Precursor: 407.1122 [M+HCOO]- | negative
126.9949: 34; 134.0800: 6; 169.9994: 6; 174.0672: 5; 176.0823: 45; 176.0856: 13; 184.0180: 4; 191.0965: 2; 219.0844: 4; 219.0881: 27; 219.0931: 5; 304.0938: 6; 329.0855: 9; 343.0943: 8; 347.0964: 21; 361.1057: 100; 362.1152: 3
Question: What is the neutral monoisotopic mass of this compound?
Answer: 362.1146
Question: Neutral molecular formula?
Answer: C17H19ClN4O3
Question: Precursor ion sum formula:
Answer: C18H20ClN4O5-
Question: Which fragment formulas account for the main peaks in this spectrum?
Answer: 361.1057 C17H18ClN4O3-; 176.0823 C9H10N3O-; 126.9949 C6H4ClO-
Question: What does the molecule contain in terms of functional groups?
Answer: amide, methoxy, benzene ring, pyrazole, aryl chloride
Question: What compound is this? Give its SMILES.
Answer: c1(Cl)ccc(C(=O)NCC2CCn3ncc(C(N)=O)c3C2)c(OC)c1
Question: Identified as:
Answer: 5-{[(4-chloro-2-methoxyphenyl)formamido]methyl}-4H,5H,6H,7H-pyrazolo[1,5-a]pyridine-3-carboxamide
Question: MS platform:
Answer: Bruker timsTOF Pro 2
Question: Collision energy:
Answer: 40 eV
Question: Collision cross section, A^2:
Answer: 192.8
